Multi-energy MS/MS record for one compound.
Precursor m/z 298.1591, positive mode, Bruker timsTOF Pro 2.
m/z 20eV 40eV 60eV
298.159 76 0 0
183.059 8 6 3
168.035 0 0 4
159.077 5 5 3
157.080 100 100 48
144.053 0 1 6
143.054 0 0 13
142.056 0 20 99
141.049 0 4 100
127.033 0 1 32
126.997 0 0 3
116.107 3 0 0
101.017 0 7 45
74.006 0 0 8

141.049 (C6H9N2S+) becomes the base peak at high energy, while 157.080 (C7H13N2S+) holds that role at low energy.
PRECURSOR_TYPE: [M+H]+. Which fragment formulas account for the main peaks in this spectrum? 157.080 C7H13N2S+; 142.056 C6H10N2S+; 141.049 C6H9N2S+; 101.017 C3H5N2S+. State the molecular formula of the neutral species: C14H23N3O2S. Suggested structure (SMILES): CC(C)(C)c1cnc(NC(=O)NC2CC(O)C2(C)C)s1.
